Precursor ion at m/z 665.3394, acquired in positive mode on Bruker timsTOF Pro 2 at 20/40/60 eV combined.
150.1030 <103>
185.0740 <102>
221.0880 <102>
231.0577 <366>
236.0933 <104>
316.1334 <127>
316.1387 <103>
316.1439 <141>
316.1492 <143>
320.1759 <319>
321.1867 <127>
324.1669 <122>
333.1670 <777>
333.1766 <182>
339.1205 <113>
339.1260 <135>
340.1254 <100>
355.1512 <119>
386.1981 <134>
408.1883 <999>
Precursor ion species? [2M+H]+
Formula: C17H21FN4O2
Main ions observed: 150.1030 C8H12N3+
Annotation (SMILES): CC(C)CN(Cc1cnn(C)c1)C(=O)c1cc(C(N)=O)ccc1F
What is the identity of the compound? 6-fluoro-N1-[(1-methyl-1H-pyrazol-4-yl)methyl]-N1-(2-methylpropyl)benzene-1,3-dicarboxamide
